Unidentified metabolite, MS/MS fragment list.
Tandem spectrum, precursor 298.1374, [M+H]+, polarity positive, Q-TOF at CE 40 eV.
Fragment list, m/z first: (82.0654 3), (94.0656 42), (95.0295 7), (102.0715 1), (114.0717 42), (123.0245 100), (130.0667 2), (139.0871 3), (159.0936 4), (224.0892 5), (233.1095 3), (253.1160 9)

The [M+H]+ assignment implies a neutral mass of 298.1374 - 1.0073 = 297.1301 Da.
Accurate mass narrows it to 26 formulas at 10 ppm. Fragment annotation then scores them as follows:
C14H20FN3OS -3.3 ppm, 100%
C14H17F2N3O2 +4.2 ppm, 100%
C17H16FN3O +8.0 ppm, 100%
Tie-break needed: C14H17F2N3O2 = C17H16FN3O on fragment coverage. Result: C14H17F2N3O2 (+4.2 ppm, RDBE 7).
Annotated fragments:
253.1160 C13H15F2N2O+, loss of formamide (or NH3 + CO) (CH3NO)
224.0892 C12H12F2NO+, loss of C2H6N2O
159.0936 C7H12FN2O+, loss of C7H6FNO
123.0245 C7H4FO+, loss of C7H14FN3O
114.0717 C6H9FN+, loss of C8H9FN2O2
95.0295 C6H4F+, loss of C8H14FN3O2
94.0656 C6H8N+, loss of C8H10F2N2O2
We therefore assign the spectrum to c1(C(=O)NCC2CC(F)CN2CC(N)=O)ccccc1F, a compound of formula C14H17F2N3O2.
